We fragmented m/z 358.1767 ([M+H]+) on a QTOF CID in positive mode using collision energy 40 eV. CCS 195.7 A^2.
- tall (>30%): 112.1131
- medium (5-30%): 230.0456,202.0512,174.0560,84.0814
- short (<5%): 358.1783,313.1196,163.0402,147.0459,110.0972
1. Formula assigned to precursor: C19H24N3O4+
2. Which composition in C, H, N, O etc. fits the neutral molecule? C19H23N3O4
3. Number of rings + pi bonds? 10
4. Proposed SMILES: CCN1CCCC(NC(=O)c2ncoc2-c2ccc3c(c2)OCCO3)C1
5. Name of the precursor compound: 5-(2,3-dihydro-1,4-benzodioxin-6-yl)-N-(1-ethylpiperidin-3-yl)-1,3-oxazole-4-carboxamide
